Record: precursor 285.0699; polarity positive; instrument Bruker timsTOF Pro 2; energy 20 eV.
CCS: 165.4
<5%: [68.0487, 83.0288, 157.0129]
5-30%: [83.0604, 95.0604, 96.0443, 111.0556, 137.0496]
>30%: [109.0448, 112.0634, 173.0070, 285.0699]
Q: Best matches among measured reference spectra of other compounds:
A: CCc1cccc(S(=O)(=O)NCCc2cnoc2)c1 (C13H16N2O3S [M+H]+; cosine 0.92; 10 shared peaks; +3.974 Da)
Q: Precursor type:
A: [M+H]+
Q: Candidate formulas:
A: C9H18Cl2N4S (-1.1 ppm), C12H13FN2O3S (-1.6 ppm), C10H12F4N2OS (+7.0 ppm), C17H13ClO2 (+7.8 ppm); 45 CHNOPSFCl formulas within 10 ppm
Q: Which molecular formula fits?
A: C12H13FN2O3S
Q: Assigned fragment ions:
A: 173.0070 C7H6FO2S+, 112.0634 C5H8N2O+, 111.0556 C5H7N2O+, 109.0448 C7H6F+, 95.0604 C5H7N2+
Q: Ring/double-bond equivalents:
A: 7
Q: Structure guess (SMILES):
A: c1(F)cc(C)cc(S(=O)(=O)NCCc2cnoc2)c1
